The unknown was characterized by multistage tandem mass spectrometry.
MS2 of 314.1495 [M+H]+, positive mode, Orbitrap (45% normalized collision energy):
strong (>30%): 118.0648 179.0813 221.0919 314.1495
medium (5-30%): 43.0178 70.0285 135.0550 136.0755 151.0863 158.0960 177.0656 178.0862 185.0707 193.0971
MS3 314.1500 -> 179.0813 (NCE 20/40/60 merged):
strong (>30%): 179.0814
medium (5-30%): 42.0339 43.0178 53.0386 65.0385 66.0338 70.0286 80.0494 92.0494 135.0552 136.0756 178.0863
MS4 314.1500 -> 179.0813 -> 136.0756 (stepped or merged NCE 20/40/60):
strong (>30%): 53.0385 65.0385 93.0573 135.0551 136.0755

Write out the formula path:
C17H20N3O3+ -(C8H9NO)-> C9H11N2O2+ -(CHNO)-> C8H10NO+
Provide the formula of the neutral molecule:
C17H19N3O3
Deduced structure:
c1(=O)nc(N2CCOCC2)c(C(C)=O)c(C)n1-c1ccccc1
